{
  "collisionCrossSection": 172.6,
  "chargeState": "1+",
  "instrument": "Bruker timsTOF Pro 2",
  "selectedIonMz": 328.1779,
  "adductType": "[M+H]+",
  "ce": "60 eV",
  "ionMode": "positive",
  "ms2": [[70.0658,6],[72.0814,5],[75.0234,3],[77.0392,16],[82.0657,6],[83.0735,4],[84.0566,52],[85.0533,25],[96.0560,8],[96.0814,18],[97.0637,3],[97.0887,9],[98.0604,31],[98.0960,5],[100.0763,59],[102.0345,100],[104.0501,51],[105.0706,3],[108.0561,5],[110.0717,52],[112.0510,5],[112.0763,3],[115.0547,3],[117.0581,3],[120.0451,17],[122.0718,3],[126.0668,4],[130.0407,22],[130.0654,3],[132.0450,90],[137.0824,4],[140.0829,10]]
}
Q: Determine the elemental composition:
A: C17H21N5O2
Q: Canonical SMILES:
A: O1CCN(CCCOc2cccc(C#N)c2)CC1c1nncn1C
